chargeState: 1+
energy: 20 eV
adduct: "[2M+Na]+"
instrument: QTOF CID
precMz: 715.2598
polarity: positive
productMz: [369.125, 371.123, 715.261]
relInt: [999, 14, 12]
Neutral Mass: 346.1351
Formula: C18H22N2O3S
